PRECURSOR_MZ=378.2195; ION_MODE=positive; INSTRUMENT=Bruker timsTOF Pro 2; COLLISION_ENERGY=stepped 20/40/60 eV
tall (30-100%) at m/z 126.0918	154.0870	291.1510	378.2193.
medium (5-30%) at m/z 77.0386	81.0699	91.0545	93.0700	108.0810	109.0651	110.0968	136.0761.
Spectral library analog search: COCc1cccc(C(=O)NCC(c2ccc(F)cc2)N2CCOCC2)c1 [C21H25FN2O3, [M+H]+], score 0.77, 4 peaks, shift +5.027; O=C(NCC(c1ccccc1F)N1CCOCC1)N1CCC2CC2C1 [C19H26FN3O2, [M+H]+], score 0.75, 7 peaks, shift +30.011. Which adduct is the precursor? [M+H]+. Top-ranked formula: C20H28FN3O3. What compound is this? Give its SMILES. O=C(NCC(c1ccc(F)cc1)N1CCOCC1)N1CCC2CCC(O)C21.
